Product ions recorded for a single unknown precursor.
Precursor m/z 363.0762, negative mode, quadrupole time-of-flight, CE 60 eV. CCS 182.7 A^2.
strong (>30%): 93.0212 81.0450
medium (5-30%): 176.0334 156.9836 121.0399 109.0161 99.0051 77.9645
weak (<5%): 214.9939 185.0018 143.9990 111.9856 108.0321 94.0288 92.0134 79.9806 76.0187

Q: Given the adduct [M-H]-, what is the neutral mass? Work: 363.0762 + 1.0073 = 364.0835 Da.
139 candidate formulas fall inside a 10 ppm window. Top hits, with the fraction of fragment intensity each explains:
C11H20F3N2O4PS +0.3 ppm, 100%
C10H17ClN8O3S +0.5 ppm, 100%
C13H18F2N4O2S2 -1.2 ppm, 100%
C10H16F4N4O4S +1.8 ppm, 100%
C13H15F3N4O3S +4.9 ppm, 100%
Equal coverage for C13H15F3N4O3S and C10H17ClN8O3S in the MS/MS; the formula we report is C13H15F3N4O3S (+4.9 ppm, RDBE 7).
Identify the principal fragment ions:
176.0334 C7H5F3NO-, loss of C6H9N3O2S
94.0288 C5H4NO-, loss of C8H10F3N3O2S
81.0450 C4H5N2-, loss of C9H9F3N2O3S
77.9645 NO2S-, loss of C13H14F3N3O
76.0187 C5H2N-, loss of C8H12F3N3O3S
Pieces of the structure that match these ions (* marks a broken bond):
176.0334 *c1ccc(OCC(F)(F)F)nc1
94.0288 *Oc1ccc(*)cn1
81.0450 *n1cc(C)cn1
77.9645 *NS(*)(=O)=O
Final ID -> Cc1cnn(CCNS(=O)(=O)c2ccc(OCC(F)(F)F)nc2)c1 | C13H15F3N4O3S
